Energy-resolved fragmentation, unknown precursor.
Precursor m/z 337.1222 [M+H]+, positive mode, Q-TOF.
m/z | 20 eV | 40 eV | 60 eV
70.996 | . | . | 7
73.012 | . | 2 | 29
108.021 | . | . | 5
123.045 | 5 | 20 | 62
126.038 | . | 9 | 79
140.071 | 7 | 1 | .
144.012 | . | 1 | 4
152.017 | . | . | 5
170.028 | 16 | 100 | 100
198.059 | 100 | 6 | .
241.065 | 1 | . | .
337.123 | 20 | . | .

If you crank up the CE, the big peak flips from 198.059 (C9H12NO2S+) to 170.028 (C7H8NO2S+).
{"fragments": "198.059 C9H12NO2S+; 170.028 C7H8NO2S+; 126.038 C6H8NS+; 123.045 C7H7O2+", "formula": "C16H20N2O4S", "smiles": "CCOC(=O)c1sc(C(C)NC(=O)c2ccc(CC)o2)nc1C", "name": "ethyl 2-{1-[(5-ethylfuran-2-yl)formamido]ethyl}-4-methyl-1,3-thiazole-5-carboxylate"}
